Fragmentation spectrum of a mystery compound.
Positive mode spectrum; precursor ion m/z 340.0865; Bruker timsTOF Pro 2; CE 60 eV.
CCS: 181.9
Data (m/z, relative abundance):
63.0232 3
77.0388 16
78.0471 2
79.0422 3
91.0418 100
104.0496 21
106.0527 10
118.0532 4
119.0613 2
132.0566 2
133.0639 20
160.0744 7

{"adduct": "[M+H]+", "formula": "C16H13N5O2S", "smiles": "Cc1ccc(C#N)cc1S(=O)(=O)Nc1ncn(-c2ccccc2)n1", "name": "5-cyano-2-methyl-N-(1-phenyl-1H-1,2,4-triazol-3-yl)benzene-1-sulfonamide"}
